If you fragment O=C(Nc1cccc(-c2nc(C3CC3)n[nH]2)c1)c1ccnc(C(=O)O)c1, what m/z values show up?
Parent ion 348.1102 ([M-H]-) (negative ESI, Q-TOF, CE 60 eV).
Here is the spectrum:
225.0794|1.00 [C12H9N4O-] 224.0702|0.08 182.0724|0.75 [C11H8N3-] 157.0405|0.21 143.0252|0.10 118.0313|0.05 [C7H4NO-] 115.0312|0.07 78.0348|0.48 [C5H4N-]
